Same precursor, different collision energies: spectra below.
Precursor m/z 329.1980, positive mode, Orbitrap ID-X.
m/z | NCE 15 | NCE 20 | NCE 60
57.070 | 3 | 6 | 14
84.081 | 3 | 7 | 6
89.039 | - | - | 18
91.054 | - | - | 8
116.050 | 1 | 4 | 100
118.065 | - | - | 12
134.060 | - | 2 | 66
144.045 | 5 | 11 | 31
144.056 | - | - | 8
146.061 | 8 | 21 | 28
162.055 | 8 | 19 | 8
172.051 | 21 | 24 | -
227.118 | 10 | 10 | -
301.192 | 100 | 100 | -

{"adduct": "[M+H]+", "fragments": "172.051 C9H6N3O+, 146.061 C9H8NO+, 144.045 C9H6NO+, 134.060 C8H8NO+, 118.065 C8H8N+, 116.050 C8H6N+, 89.039 C7H5+, 57.070 C4H9+", "formula": "C18H24N4O2", "smiles": "CC(C)COC1CCN(C(=O)c2ccccc2-n2ccnn2)CC1"}
